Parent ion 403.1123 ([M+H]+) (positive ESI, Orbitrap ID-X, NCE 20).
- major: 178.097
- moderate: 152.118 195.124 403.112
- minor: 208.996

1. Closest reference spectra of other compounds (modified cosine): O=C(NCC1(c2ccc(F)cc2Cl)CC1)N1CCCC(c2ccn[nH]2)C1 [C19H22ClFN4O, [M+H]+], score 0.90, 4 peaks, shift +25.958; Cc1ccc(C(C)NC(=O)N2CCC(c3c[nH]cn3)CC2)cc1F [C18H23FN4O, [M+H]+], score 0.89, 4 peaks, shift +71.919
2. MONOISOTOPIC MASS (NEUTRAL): 402.1055
3. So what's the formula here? C19H23BrN4O
4. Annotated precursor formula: C19H24BrN4O+
5. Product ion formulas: 195.124 C9H15N4O+, 178.097 C9H12N3O+, 152.118 C8H14N3+
6. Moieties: urea; benzene ring; pyrrolidine; pyrazole; aryl bromide
7. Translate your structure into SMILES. Cc1cnn(C2CCN(C(=O)NCC3(c4cccc(Br)c4)CC3)C2)c1
